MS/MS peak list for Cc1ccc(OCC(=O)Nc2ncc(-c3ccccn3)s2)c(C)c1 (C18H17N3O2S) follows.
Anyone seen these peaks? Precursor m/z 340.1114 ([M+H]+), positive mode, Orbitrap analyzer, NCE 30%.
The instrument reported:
strong (>30%): 177.0357 178.0435 190.0436 219.0464
medium (5-30%): 135.0805 176.0405 218.0386 340.1115
